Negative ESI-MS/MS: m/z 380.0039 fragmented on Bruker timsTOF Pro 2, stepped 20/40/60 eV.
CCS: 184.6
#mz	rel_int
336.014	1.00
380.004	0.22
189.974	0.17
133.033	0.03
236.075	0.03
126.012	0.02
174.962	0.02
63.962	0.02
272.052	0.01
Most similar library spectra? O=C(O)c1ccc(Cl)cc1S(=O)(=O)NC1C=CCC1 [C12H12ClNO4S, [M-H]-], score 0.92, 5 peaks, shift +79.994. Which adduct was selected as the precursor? [M-H]-. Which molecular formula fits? C13H16ClNO6S2. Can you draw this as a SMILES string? C1CCC(CNS(=O)(=O)c2ccc(C(=O)O)cc2Cl)CS1(=O)=O. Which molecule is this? 3-chloro-4-{[(1,1-dioxo-1lambda6-thian-3-yl)methyl]sulfamoyl}benzoic acid.
